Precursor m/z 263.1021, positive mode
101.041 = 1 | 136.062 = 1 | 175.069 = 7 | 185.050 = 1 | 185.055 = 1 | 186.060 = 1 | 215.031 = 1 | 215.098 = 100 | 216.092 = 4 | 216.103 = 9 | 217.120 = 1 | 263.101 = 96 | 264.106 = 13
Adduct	[M+H-H2O]+
Neutral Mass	280.1046
Candidate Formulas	C13H16N2O5 (-1.9 ppm), C14H17FN2OS (+2.9 ppm), C13H19ClF2O2 (+4.4 ppm), C11H21FN2OS2 (-9.1 ppm), C9H20N4O2S2 (+9.4 ppm); 29 CHNOPSFCl formulas within 10 ppm
Formula	C14H17FN2OS
Fragments	215.098 C13H12FN2+
Groups	alcohol; thioether; benzene ring; pyridine; aryl fluoride
Smiles	CSCC(C)(O)CNc1ccc2ccc(F)cc2n1
Instrument	Bruker timsTOF Pro 2
Collision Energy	20 eV
Ccs	153.2
